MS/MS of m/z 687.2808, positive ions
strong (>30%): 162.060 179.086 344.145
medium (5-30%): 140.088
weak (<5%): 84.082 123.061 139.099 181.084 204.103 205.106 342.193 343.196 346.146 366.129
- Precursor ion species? [2M+H]+
- From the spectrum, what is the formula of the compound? C15H22FN3O3S
- The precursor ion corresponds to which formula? C30H45F2N6O6S2+
- Count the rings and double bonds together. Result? 6
- Key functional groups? sulfonamide; urea; benzene ring; piperidine; aryl fluoride
- Name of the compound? 1-[2-(3-fluorophenyl)ethyl]-3-(1-methanesulfonylpiperidin-3-yl)urea
- SMILES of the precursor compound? CS(=O)(=O)N1CCCC(NC(=O)NCCc2cccc(F)c2)C1
- Instrument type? Bruker timsTOF Pro 2
- CE: stepped 20/40/60 eV
- Collision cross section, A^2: 244.8
